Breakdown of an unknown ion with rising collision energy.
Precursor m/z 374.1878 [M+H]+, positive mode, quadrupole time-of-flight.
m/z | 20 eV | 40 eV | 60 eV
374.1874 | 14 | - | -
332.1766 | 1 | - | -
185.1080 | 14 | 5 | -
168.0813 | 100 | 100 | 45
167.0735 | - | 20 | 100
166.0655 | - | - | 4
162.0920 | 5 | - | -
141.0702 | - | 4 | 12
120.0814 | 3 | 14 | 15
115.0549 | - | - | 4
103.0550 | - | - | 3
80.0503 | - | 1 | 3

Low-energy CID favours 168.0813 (C12H10N+), whereas high-energy CID favours 167.0735 (C12H9N+).
Which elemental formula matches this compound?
C23H23N3O2
Predicted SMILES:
CC(=O)NC(Cc1ccccc1)C(=O)NC(c1ccccc1)c1cccnc1
